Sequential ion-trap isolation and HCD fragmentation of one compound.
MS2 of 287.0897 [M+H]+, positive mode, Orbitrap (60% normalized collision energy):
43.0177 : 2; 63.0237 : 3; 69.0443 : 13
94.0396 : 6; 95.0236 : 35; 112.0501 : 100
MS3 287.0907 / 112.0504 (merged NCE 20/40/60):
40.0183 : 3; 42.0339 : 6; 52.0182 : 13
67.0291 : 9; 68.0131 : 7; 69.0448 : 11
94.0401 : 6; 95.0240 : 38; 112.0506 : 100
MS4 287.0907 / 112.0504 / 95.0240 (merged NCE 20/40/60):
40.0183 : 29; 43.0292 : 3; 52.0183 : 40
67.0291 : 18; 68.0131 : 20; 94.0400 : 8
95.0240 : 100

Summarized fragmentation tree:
C9H12FN6O4+, minus C5H6FN3O3 gives C4H6N3O+, minus H3N gives C4H3N2O+
1. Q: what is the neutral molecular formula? C9H11FN6O4
2. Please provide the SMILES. [N-]=[N+]=NC1(CO)OC(n2ccc(N)nc2=O)C(F)C1O
3. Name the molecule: Azvudine
